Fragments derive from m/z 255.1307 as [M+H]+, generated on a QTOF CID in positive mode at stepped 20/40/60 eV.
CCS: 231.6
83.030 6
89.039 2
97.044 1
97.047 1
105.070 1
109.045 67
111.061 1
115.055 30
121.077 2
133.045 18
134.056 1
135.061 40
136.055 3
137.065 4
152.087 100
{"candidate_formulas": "C8H22N4OS2 (-0.3 ppm), C15H20ClF (-1.3 ppm), C13H16F2N2O (+1.4 ppm), C10H23ClN2OS (+5.8 ppm); 15 CHNOPSFCl formulas within 10 ppm", "formula": "C13H16F2N2O", "smiles": "O=C(NCCCF)NC1CC1c1cccc(F)c1"}
